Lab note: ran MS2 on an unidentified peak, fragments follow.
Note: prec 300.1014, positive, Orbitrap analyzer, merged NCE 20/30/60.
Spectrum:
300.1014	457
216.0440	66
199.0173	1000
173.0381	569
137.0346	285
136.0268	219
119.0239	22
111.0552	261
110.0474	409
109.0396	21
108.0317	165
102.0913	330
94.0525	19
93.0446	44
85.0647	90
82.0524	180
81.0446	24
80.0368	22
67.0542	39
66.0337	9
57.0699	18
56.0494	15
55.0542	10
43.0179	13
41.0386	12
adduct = [M+H]+
formula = C12H17N3O4S
smiles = CS(=O)(=O)c1ccc(NC(=O)NC2CCOCC2)cn1
